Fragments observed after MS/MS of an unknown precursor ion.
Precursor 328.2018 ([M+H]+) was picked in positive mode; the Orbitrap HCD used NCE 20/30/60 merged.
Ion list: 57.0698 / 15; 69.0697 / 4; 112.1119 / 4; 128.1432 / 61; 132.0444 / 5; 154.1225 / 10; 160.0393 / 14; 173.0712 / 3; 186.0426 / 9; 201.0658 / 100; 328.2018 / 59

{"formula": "C19H25N3O2", "smiles": "Cn1ccc2ccc(NC(=O)N3CCC(C(C)(C)C)C3)cc2c1=O"}
